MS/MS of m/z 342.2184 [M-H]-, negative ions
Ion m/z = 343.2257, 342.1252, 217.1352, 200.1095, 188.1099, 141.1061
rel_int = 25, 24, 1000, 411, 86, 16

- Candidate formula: C20H29N3O2
- Give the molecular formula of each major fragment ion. 217.1352 C13H17N2O-, 200.1095 C13H14NO-, 188.1099 C12H14NO-
- Annotated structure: O=C(CCNC(=O)NC1CCCCC1)NCC1(c2ccccc2)CC1
- Which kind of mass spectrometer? Bruker timsTOF Pro 2
- Collision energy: 20 eV
- CCS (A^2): 190.3
